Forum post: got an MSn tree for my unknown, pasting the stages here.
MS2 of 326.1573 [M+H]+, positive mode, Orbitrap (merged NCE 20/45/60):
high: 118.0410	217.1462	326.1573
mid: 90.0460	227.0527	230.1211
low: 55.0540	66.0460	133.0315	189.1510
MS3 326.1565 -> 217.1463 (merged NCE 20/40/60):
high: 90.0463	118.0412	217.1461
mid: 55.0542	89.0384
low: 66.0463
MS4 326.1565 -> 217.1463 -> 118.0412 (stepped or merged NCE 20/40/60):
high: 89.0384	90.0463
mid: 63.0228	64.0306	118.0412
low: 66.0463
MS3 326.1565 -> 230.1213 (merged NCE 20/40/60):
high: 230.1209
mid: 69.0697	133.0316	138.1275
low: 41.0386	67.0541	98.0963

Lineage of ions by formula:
C20H24NOS+ -(C6H5S)-> C14H19NO+ -(C6H13N)-> C8H6O+
{"formula": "C20H23NOS", "class": "Benzoic acids and derivatives", "smiles": "O=C(c1ccc(CSc2ccccc2)cc1)N1CCCCCC1"}
